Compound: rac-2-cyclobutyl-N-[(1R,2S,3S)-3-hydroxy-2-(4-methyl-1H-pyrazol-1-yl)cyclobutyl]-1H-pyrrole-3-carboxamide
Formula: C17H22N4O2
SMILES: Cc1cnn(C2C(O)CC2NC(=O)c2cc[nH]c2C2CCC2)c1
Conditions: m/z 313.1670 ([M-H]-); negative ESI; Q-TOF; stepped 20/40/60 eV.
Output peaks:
313.167:100[C17H21N4O2-] 92.051:54[C6H6N-] 285.136:27[C15H17N4O2-] 120.082:23[C8H10N-] 161.072:11[C9H9N2O-] 189.104:8[C11H13N2O-] 135.056:2[C7H7N2O-]
CCS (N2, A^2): 177.6
